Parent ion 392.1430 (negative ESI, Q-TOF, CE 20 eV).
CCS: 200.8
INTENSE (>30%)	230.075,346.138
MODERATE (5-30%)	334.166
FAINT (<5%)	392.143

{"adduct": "[M+HCOO]-", "neutral_mass": "347.1445", "formula": "C18H19F2N3O2", "precursor_ion": "C19H20F2N3O4-", "fragments": "346.138 C18H18F2N3O2-; 230.075 C9H10F2N3O2-", "neutral_losses": "CH2O2 (formic acid from the adduct) to 346.138", "rdbe": "10", "name": "1-{[2-(2,2-difluoroethoxy)pyridin-4-yl]methyl}-3-(2,3-dihydro-1H-inden-2-yl)urea", "smiles": "O=C(NCc1ccnc(OCC(F)F)c1)NC1Cc2ccccc2C1"}
